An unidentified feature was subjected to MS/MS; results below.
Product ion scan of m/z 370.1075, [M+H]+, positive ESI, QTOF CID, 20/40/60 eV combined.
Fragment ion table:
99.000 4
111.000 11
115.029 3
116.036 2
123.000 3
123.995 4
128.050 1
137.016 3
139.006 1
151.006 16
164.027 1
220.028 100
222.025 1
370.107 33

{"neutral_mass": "369.0993", "formula": "C18H16ClN5O2", "rdbe": "13", "groups": "amide, benzene ring, pyridine, aryl chloride", "smiles": "Cc1nn(-c2cccc(Cl)c2)nc1C(=O)N1CC(C)Oc2ncccc21", "name": "2-(3-chlorophenyl)-4-methyl-5-{3-methyl-1H,2H,3H-pyrido[2,3-b][1,4]oxazine-1-carbonyl}-2H-1,2,3-triazole"}
